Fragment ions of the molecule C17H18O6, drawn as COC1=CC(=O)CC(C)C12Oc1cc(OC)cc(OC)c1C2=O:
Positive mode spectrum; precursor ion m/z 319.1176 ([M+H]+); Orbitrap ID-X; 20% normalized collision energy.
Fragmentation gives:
+++ (>30%): [165.0549, 181.0499, 251.0917, 319.1182]
++ (5-30%): [69.0334, 287.0918]
+ (<5%): [219.0664, 259.0955]
